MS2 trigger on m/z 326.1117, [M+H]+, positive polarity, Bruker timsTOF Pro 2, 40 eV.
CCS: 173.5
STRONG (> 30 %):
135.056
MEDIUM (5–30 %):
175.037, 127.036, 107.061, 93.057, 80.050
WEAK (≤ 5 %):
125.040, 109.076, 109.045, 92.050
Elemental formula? C15H14F3N3O2
Molecular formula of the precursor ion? C15H15F3N3O2+
Annotate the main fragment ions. 175.037 C8H6F3O+, 127.036 C7H5F2+, 125.040 C7H6FO+, 109.045 C7H6F+, 107.061 C6H7N2+, 93.057 C6H7N+, 80.050 C5H6N+
What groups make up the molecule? urea, benzene ring, pyridine, aryl fluoride
Any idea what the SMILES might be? O=C(NCc1ccncc1)NCc1c(F)cccc1OC(F)F
